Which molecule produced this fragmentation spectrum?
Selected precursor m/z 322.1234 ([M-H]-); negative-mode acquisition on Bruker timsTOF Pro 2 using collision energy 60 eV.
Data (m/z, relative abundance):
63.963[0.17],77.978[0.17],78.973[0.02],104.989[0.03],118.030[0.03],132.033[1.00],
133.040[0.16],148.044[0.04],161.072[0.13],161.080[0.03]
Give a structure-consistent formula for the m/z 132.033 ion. C7H4N2O-. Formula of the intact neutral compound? C15H21N3O3S. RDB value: 7. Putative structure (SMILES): CCCS(=O)(=O)NC1CCN(c2nc3ccccc3o2)CC1.
